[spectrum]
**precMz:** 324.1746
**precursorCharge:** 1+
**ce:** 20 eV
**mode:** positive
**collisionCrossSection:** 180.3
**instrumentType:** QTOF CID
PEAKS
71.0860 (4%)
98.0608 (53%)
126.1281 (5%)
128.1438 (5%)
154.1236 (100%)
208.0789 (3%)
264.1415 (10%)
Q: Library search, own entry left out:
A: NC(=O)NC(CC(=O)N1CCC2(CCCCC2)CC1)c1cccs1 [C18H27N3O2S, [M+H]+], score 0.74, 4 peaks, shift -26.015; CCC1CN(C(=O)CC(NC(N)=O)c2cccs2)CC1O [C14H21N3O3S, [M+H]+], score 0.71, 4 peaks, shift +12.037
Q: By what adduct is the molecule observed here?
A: [M+H]+
Q: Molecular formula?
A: C16H25N3O2S
Q: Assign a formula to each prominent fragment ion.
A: 264.1415 C15H22NOS+; 154.1236 C9H16NO+; 128.1438 C8H18N+; 126.1281 C8H16N+; 98.0608 C5H8NO+
Q: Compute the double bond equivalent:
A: 6
Q: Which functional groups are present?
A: amide, urea, thiophene
Q: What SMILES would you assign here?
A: CC(C)CCN(C(=O)CC(NC(N)=O)c1cccs1)C1CC1
